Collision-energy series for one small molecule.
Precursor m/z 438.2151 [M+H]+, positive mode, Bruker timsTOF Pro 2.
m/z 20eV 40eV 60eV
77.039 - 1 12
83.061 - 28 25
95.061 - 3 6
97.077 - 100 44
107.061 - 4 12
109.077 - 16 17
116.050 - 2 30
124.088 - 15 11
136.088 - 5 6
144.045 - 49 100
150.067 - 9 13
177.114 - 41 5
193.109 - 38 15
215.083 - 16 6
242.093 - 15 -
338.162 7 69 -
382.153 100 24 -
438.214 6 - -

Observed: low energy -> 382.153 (C19H20N5O4+) base peak; high energy -> 144.045 (C9H6NO+) base peak.
What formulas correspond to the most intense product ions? 382.153 C19H20N5O4+; 338.162 C18H20N5O2+; 242.093 C13H12N3O2+; 215.083 C12H11N2O2+; 193.109 C9H13N4O+; 177.114 C9H13N4+; 150.067 C7H8N3O+; 144.045 C9H6NO+. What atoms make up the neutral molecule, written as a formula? C23H27N5O4. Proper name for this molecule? tert-butyl 3-(1-methyl-1H-imidazol-2-yl)-4-(3-phenyl-1,2-oxazole-5-carbonyl)piperazine-1-carboxylate. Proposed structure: Cn1ccnc1C1CN(C(=O)OC(C)(C)C)CCN1C(=O)c1cc(-c2ccccc2)no1.
